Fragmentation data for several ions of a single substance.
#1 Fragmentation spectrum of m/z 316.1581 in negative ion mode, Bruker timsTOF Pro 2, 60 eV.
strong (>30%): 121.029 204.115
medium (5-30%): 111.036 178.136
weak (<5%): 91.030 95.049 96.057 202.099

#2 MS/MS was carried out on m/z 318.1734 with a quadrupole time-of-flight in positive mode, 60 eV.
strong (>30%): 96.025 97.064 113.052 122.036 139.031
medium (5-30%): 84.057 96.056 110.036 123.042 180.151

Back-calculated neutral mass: 317.1654 from 316.1581 as [M-H]-, 317.1661 from 318.1734 as [M+H]+.
FORMULA	C16H20FN5O
FRAGMENTS	from the [M-H]- precursor, 204.115 C11H14N3O-; 178.136 C10H16N3-; 121.029 C5H3N3O-; 111.036 C5H4FN2-
SMILES	O=C(Nc1cncc(F)c1)Nc1cc(CC2CCCCC2)n[nH]1
NAME	3-[3-(cyclohexylmethyl)-1H-pyrazol-5-yl]-1-(5-fluoropyridin-3-yl)urea
